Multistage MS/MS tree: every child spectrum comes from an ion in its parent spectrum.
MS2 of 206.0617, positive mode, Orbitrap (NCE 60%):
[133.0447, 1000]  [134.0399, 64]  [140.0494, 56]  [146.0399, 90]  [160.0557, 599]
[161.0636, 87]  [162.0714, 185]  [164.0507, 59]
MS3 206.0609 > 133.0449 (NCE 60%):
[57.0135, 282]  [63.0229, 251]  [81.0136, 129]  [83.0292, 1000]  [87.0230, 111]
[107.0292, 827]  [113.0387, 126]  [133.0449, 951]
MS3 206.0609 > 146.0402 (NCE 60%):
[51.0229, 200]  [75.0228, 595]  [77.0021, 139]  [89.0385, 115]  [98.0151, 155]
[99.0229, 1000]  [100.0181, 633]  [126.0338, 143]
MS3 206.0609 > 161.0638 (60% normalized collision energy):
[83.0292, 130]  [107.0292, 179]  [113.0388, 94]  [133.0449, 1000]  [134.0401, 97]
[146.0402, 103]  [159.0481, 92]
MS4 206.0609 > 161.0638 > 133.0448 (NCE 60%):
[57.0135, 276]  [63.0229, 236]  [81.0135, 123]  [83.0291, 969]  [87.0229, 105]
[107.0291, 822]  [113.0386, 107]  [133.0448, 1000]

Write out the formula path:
C11H9FNO2+ -(C2H4O2)-> C9H5FN+
C11H9FNO2+ -(CHO2)-> C10H8FN+ -(CH2N)-> C9H6F+
Adduct: [M+H]+
Formula: C11H8FNO2
Smiles: Cc1nc2cc(F)ccc2cc1C(=O)O
